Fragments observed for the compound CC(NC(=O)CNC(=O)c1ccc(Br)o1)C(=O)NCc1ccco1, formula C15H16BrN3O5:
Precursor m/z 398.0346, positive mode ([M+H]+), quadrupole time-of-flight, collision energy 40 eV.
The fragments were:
{"mz": [81.034, 172.924, 201.950, 229.945, 127.051],
 "intensity": [100, 35, 31, 13, 2],
 "ann": ["C5H5O+", "C5H2BrO2+", "C6H5BrNO2+", "C7H5BrNO3+", "C5H7N2O2+"]}
CCS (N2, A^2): 190.5
